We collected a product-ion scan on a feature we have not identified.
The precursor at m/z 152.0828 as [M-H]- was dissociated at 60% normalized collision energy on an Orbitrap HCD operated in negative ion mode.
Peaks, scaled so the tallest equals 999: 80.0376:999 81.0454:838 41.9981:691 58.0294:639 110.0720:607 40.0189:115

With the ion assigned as [M-H]-, the free molecule has mass 152.0828 + 1.0073 = 153.0901.
C7H11N3O is the only composition matching at 5 ppm (delta -0.9 ppm, RDBE 4).
Fragments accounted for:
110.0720 C5H8N3-, loss of ketene (C2H2O)
81.0454 C4H5N2-, loss of C3H5NO
80.0376 C4H4N2-, loss of C3H6NO
58.0294 C2H4NO-, loss of C5H6N2
41.9981 CNO-, loss of C6H10N2; cyanate
40.0189 C2H2N-, loss of C5H8N2O
Fragment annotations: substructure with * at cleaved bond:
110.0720 *NCCc1cnc[nH]1
81.0454 *Cc1cnc[nH]1
80.0376 *Cc1cnc[nH]1
58.0294 *NC(C)=O
Identify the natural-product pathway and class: Alkaloids; Histidine alkaloids
Confirmed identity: N-Acetylhistamine, C7H11N3O, CC(=O)NCCc1cnc[nH]1
